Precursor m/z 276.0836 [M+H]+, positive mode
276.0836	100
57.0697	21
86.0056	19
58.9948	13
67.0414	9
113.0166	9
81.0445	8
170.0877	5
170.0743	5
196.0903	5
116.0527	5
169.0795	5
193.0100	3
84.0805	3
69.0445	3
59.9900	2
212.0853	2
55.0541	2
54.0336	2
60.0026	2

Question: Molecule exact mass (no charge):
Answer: 275.0762
Question: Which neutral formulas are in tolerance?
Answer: C10H17N3O2S2 (+0.4 ppm), C9H19ClFNO3S (+1.8 ppm), C18H13NS (-2.0 ppm), C12H12F3NO3 (-2.2 ppm), C7H18FN3O3S2 (-3.8 ppm); 17 CHNOPSFCl formulas within 5 ppm
Question: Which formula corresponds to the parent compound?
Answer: C10H17N3O2S2
Question: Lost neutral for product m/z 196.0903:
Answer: CH4O2S
Question: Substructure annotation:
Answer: sulfone
Question: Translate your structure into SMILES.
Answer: CC(C)(C)c1nsc(N2CC(S(C)(=O)=O)C2)n1
Question: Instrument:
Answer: Orbitrap ID-X
Question: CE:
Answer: stepped or merged NCE 20/45/60
